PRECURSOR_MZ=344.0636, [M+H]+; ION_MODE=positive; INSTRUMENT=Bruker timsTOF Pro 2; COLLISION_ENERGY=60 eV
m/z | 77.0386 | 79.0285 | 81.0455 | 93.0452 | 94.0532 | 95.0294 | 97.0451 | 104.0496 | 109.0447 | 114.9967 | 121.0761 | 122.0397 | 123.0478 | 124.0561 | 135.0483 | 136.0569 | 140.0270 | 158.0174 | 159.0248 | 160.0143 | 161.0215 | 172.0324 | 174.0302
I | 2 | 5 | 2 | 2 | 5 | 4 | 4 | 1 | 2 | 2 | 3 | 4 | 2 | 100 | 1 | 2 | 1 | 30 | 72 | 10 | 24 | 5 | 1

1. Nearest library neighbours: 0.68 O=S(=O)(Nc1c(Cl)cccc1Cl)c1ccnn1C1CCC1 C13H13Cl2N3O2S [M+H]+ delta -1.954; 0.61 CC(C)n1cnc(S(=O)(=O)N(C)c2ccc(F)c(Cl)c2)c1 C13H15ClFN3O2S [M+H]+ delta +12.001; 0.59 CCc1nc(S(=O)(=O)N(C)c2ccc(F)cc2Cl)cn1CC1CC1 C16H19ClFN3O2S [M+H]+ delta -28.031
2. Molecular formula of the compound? C14H15ClFN3O2S
3. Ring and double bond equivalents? 8
4. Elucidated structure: Cc1cc(F)cc(Cl)c1NS(=O)(=O)c1ccnn1C1CCC1
